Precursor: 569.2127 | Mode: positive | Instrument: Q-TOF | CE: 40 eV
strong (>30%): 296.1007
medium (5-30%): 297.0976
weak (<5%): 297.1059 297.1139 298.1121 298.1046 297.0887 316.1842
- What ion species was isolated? [2M+Na]+
- Neutral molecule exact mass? 273.1113
- Determine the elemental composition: C14H15N3O3
